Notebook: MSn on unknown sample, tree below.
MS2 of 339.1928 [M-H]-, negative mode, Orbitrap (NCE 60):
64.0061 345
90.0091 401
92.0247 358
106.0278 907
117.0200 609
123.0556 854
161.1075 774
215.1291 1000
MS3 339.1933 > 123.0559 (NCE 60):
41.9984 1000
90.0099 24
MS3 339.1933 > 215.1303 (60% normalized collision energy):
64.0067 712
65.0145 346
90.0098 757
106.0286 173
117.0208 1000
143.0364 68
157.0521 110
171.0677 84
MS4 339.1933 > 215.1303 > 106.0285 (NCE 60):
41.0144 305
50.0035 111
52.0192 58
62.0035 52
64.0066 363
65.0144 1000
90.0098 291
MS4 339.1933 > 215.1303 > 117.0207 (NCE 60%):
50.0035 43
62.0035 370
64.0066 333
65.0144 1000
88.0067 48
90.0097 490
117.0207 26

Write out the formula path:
C18H23N6O- -(C6H8N2O)-> C12H15N4- -(C8H13)-> C4H2N4-
C18H23N6O- -(C6H8N2O)-> C12H15N4- -(C7H14)-> C5HN4-
What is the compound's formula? C18H24N6O. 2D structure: CCCC(CCC)C(=O)Nc1c(C#N)cnn1-c1nc(C)cc(C)n1.
